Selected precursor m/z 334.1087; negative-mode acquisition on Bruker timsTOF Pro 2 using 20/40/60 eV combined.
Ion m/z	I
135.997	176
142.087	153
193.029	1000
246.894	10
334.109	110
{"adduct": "[M-H]-", "neutral_mass": "335.1149", "candidate_formulas": "C15H18ClN5O2 (+3.2 ppm), C12H21F4NO3S (-5.5 ppm), C10H15F6N5O (-6.3 ppm), C10H18ClF4N5O (+7.1 ppm), C10H16ClF2N9 (-7.6 ppm); 68 CHNOPSFCl formulas within 10 ppm", "formula": "C15H18ClN5O2", "rdbe": "9", "smiles": "CC1(C)CC(NC(=O)Cn2nnc(-c3ccc(Cl)cc3)n2)CO1"}
